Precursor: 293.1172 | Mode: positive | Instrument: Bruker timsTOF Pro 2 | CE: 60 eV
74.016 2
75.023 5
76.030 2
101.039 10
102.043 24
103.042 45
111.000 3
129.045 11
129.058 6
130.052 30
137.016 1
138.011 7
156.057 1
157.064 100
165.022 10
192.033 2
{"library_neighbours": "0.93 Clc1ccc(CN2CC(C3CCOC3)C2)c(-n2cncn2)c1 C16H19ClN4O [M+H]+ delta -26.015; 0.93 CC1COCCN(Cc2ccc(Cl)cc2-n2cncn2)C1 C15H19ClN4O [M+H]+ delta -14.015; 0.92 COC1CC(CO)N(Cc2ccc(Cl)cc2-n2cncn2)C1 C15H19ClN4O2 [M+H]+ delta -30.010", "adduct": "[M+H]+", "formula": "C14H17ClN4O", "groups": "tertiary amine; benzene ring; aryl chloride", "smiles": "CCOC1CN(Cc2ccc(Cl)cc2-n2cncn2)C1"}
